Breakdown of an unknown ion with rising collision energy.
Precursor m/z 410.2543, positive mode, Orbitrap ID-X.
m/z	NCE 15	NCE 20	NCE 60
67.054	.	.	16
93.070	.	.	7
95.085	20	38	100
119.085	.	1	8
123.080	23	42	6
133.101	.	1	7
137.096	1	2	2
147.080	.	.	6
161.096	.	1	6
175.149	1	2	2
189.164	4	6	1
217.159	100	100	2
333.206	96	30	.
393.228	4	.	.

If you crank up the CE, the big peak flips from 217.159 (C15H21O+) to 95.085 (C7H11+).
Question: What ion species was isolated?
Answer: [M+NH4]+
Question: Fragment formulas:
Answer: 333.206 C20H29O4+, 217.159 C15H21O+, 123.080 C8H11O+, 95.085 C7H11+, 67.054 C5H7+
Question: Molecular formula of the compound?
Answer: C22H32O6
Question: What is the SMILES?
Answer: CC(=O)OC1(C)C(OC(=O)C2(C)OC2C)CCC2(C)CC(=O)C(=C(C)C)CC21
